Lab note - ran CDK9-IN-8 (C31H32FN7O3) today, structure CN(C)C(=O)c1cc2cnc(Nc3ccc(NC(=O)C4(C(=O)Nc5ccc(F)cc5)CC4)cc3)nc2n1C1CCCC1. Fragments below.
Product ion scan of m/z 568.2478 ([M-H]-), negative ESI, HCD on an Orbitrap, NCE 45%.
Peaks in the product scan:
Large (over 30%): 178.0666 363.1929 110.0407 294.1225 | Medium (5 to 30%): 389.1719 321.1096 431.2190 319.0938 176.0512 136.0199 | Small (up to 5%): 320.1020 160.0562 361.1406 295.1298 67.0185 362.1494
